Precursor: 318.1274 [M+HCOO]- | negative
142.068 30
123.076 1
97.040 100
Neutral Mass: 273.1289
Candidate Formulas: C12H17F2N3O2 (+1.1 ppm), C17H20ClN (+2.8 ppm), C9H18F3N3O3 (-3.0 ppm), C18H15N3 (+9.5 ppm); 14 CHNOPSFCl formulas within 10 ppm
Formula: C12H17F2N3O2
Smiles: Cc1noc(CCNC(=O)C2CCC(F)(F)CC2)n1
Instrument: Bruker timsTOF Pro 2
Collision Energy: 40 eV
Ccs: 175.2
